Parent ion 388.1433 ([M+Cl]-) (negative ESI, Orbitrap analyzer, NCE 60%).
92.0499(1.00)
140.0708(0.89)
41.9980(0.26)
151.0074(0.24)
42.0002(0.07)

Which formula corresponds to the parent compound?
C20H23N3O3
Formula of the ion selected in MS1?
C20H23ClN3O3-
Which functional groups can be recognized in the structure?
urea, carbamate, benzene ring
Suggested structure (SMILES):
N(C(=O)OC1CCCC(NC(=O)Nc2ccccc2)C1)c1ccccc1
